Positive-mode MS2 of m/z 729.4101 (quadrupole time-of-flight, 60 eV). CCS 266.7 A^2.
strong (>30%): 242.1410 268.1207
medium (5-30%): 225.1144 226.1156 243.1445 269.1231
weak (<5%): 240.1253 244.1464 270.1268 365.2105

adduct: [2M+H]+
formula: C20H24N6O
precursor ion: C40H49N12O2+
smiles: O=C(NC1CC=CCC1)N1CCC(c2nccc(-c3cncnc3)n2)CC1
name: 4-{[4,5'-bipyrimidin]-2-yl}-N-(cyclohex-3-en-1-yl)piperidine-1-carboxamide
